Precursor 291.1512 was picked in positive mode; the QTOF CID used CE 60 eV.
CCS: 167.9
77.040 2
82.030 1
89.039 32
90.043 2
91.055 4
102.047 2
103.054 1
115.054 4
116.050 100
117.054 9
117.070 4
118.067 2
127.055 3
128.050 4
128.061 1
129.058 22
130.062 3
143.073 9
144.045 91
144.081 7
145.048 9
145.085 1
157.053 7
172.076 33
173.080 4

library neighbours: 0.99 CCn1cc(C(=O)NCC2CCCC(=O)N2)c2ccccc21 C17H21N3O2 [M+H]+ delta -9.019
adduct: [M+H]+
formula: C16H19FN2O2
fragments: 144.045 C9H6NO+; 143.073 C10H9N+; 129.058 C9H7N+; 116.050 C5H7FNO+; 89.039 C4H6FO+
smiles: CCn1cc(C(=O)N2CC(F)CC2CO)c2ccccc21
name: [(2S,4S)-1-(1-ethyl-1H-indole-3-carbonyl)-4-fluoropyrrolidin-2-yl]methanol
